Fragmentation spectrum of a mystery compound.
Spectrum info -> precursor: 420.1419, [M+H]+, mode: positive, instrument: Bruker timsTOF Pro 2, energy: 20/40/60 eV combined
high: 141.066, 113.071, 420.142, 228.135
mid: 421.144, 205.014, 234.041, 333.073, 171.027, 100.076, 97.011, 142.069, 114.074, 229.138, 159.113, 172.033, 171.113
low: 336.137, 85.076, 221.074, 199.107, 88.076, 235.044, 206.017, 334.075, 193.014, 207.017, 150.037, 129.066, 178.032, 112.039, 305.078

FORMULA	C20H25N3O3S2
SMILES	CN(CC(=O)N1CCOCC1)C(=O)CN1CCc2sccc2C1c1cccs1
